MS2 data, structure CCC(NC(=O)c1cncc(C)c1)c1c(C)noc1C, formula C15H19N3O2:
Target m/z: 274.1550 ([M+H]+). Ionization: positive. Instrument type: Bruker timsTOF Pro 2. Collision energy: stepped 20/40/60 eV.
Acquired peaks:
mz <- c(274.156, 177.103, 138.092, 137.072, 120.045, 94.066, 92.050, 78.035)
intensity <- c(25, 3, 6, 100, 2, 25, 15, 3)
label <- c("C15H20N3O2+", "C10H13N2O+", "C8H12NO+", "C7H9N2O+", "C7H6NO+", "C6H8N+", "C6H6N+", "C5H4N+")
Ion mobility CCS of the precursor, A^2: 174.8
